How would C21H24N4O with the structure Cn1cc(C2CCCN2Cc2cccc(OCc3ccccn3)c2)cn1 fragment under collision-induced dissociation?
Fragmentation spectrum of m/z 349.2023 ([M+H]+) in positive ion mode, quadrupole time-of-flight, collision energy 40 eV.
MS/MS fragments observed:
strong (>30%): 198.0921 [C13H12NO+] 170.0972 [C12H12N+]
medium (5-30%): 196.0767 [C13H10NO+] 183.0687 180.0818 [C13H10N+] 135.0926 [C8H11N2+] 92.0507 [C6H6N+]
weak (<5%): 181.0890 [C13H11N+] 168.0817 [C12H10N+] 154.0663 [C11H8N+] 95.0614 [C5H7N2+] 93.0581 [C6H7N+]
CCS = 180.6
